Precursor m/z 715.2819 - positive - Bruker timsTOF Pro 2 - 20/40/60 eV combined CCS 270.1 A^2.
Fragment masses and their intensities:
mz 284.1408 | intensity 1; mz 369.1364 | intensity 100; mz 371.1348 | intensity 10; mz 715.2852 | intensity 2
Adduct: [2M+Na]+. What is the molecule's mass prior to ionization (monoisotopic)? 346.1463. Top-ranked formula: C17H22N4O2S.
